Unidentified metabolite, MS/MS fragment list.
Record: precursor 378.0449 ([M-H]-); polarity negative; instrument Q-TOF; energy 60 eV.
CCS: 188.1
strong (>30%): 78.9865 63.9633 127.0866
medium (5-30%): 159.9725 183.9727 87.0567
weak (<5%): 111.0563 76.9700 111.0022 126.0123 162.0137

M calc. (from [M-H]-): 378.0449 + 1.0073 = 379.0522 Da
We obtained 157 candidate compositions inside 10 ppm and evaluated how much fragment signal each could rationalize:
C13H19ClN3O4PS -0.2 ppm, 100%
C14H19Cl2N3O3S -0.6 ppm, 100%
C12H15ClFN5O4S +1.2 ppm, 100%
C11H15FN5O5PS +1.6 ppm, 100%
Candidate C14H19Cl2N3O3S preferred (-0.6 ppm, RDBE 6); candidates such as C13H19ClN3O4PS achieve the same coverage only with more heteroatom kinds.
Product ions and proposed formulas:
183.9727 C8H4Cl2N-, loss of C6H14N2O3S
159.9725 C6H4Cl2N-, loss of C8H14N2O3S
127.0866 C6H11N2O-, loss of C8H7Cl2NO2S
111.0563 C5H7N2O-, loss of C9H11Cl2NO2S
87.0567 C3H7N2O-, loss of C11H11Cl2NO2S
78.9865 CH3O2S-, loss of C13H15Cl2N3O
63.9633 O2S-, loss of C14H18Cl2N3O
Give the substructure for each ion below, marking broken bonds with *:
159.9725 *N(*)c1ccc(Cl)cc1Cl
127.0866 *CC(=O)NC1CCN(*)C1
111.0563 *C(=O)NC1CCN(*)C1
87.0567 *NC(=O)CN(*)C
Result: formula C14H19Cl2N3O3S, SMILES CN(CC(=O)NC1CCN(c2ccc(Cl)cc2Cl)C1)S(C)(=O)=O
